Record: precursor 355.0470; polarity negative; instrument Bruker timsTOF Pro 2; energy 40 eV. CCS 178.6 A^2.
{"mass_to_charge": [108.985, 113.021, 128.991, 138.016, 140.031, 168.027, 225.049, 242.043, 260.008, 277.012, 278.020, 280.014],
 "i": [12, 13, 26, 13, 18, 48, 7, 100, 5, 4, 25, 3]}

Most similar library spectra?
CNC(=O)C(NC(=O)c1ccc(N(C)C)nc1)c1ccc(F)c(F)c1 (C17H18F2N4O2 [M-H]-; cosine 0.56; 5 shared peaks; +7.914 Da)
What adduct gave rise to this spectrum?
[M-H]-
Formula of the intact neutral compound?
C16H12ClF3N2O2
Rings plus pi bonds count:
10
Give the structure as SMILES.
c1cc(C(=O)NC(C(=O)NC)c2ccc(F)c(F)c2)c(F)cc1Cl
Compound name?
2-[(4-chloro-2-fluorophenyl)formamido]-2-(3,4-difluorophenyl)-N-methylacetamide
